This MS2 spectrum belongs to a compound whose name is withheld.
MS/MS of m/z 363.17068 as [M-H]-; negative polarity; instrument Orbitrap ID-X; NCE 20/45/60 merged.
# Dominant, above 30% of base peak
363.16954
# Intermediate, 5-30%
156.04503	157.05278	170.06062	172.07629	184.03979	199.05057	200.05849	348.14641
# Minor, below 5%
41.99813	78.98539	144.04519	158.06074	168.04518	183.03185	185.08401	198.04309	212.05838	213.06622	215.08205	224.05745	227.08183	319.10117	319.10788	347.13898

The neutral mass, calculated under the [M-H]- assumption, is 363.17068 + 1.0073 = 364.1780 Da.
For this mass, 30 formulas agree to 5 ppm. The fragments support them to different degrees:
C17H25ClN6O +0.3 ppm, 74%
C16H25N6O2P +0.8 ppm, 93%
C22H24N2O3 -2.0 ppm, 95%
Rather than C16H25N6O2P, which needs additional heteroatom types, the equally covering C22H24N2O3 is selected (-2.0 ppm, RDBE 12).
Fragment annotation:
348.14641 C21H20N2O3-, loss of a methyl radical (CH3)
200.05849 C11H8N2O2-, loss of C11H15O
199.05057 C11H7N2O2-, loss of C11H16O
184.03979 C11H6NO2-, loss of C11H17NO
172.07629 C11H10NO-, loss of C11H13NO2
157.05278 C10H7NO-, loss of C12H16NO2
156.04503 C10H6NO-, loss of C12H17NO2
Fragment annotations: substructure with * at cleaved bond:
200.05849 *NC(=O)C=Cc1c[nH]c2c(O*)cccc12
199.05057 *NC(=O)C=Cc1c[nH]c2c(O*)cccc12
184.03979 *Oc1cccc2c(C=CC(*)=O)c[nH]c12
172.07629 *C=Cc1c[nH]c2c(OC)cccc12
Output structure CCOc1ccccc1CCNC(=O)C=Cc1c[nH]c2c(OC)cccc12, formula C22H24N2O3.
